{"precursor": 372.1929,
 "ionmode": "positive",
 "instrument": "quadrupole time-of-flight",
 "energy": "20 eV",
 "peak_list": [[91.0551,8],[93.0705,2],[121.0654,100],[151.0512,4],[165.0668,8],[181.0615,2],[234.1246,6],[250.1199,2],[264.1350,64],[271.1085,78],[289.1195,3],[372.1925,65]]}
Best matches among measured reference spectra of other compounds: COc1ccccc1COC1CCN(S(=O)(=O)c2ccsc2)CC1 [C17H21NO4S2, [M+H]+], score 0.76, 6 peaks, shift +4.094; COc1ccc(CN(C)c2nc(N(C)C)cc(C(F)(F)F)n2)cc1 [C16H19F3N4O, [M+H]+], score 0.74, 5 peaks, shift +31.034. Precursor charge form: [M+H]+. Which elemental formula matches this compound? C20H25N3O4. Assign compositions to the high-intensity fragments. 271.1085 C15H15N2O3+, 264.1350 C13H18N3O3+, 165.0668 C8H9N2O2+, 121.0654 C8H9O+, 91.0551 C7H7+. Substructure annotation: amide; methoxy; benzene ring; piperidine; pyrazole. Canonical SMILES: COc1ccccc1COC1CCN(C(=O)c2cc3n(n2)CCCO3)CC1. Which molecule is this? 4-[(2-methoxyphenyl)methoxy]-1-{5H,6H,7H-pyrazolo[3,2-b][1,3]oxazine-2-carbonyl}piperidine.
